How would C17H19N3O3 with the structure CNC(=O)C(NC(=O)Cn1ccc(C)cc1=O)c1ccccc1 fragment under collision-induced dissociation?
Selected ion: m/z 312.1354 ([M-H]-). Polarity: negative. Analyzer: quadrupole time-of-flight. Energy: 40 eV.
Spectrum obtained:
92.0494; 41 C6H6N- | 95.0494; 40 | 108.0458; 999 C6H6NO- | 122.0609; 222 C7H8NO- | 255.1168; 22 C15H15N2O2-
CCS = 179.4
